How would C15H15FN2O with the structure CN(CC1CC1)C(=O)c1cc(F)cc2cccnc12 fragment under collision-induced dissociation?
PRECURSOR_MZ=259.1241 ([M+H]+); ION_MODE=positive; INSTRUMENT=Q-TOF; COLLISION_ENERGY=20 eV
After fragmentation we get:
{"mz_values": [160.056, 174.036, 187.067, 205.078, 259.125],
 "intensity_values": [29, 1000, 719, 969, 383],
 "annotation": ["", "C10H5FNO+", "C11H8FN2+", "C11H10FN2O+", "C15H16FN2O+"]}
